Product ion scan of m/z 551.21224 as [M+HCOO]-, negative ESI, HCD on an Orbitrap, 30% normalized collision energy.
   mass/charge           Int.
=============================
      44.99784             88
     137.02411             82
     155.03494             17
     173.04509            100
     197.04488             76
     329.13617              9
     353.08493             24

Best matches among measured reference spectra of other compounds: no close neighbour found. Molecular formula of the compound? C26H34O10. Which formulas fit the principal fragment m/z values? 44.99784 CHO2-. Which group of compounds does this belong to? Phenylpropanoids and polyketides / 2-arylbenzofuran flavonoids. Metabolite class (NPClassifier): Shikimates and Phenylpropanoids > Lignans > Neolignans. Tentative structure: COc1cc(C2Oc3c(OC)cc(CCCO)cc3C2CO)ccc1OC1OC(C)C(O)C(O)C1O. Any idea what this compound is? Icariside E4. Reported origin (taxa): Acer truncatum, Acer saccharum.
